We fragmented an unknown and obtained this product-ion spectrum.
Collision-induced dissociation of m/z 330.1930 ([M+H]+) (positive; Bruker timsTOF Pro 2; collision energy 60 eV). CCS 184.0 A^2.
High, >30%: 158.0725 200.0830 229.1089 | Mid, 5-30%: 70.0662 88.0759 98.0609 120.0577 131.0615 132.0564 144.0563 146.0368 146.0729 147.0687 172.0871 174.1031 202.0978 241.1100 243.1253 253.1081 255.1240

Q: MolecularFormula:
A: C17H23N5O2
Q: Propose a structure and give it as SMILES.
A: Cc1nc(-c2ccc(NCC3CN(C)CCO3)nc2)[nH]c(=O)c1C
